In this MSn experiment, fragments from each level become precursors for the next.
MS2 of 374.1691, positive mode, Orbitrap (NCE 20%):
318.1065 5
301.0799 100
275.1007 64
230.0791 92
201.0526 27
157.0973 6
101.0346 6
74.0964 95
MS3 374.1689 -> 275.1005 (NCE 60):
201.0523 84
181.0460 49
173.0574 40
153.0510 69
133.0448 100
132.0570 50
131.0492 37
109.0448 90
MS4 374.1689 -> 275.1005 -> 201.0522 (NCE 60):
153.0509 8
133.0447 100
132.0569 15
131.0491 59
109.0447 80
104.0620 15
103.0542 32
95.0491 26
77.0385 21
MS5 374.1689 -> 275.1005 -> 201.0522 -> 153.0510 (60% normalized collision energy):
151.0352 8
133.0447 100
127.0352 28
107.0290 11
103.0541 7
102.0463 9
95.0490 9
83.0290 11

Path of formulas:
C17H23F3N3O3+ -(C5H9NO)-> C12H14F3N2O2+ -(C2H6N2O)-> C10H8F3O+ -(CHFO)-> C9H7F2+
ADDUCT: [M+H]+
FORMULA: C17H22F3N3O3
SMILES: CC(C)(C)NC(=O)NC(=O)CNC1Cc2ccccc2OC1C(F)(F)F
